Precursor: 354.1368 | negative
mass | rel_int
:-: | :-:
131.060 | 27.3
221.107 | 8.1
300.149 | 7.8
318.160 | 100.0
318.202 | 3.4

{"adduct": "[M+Cl]-", "formula": "C20H21N3O", "neutral_losses": "ClH (hydrogen chloride) to 318.160", "groups": "ketone; aniline nitrogen; benzene ring; pyridine", "smiles": "CC1(C)CC(=O)C2=C(C1)Nc1ccccc1NC2c1ccccn1", "instrument": "Orbitrap ID-X", "collision_energy": "NCE 15/20/60 merged"}
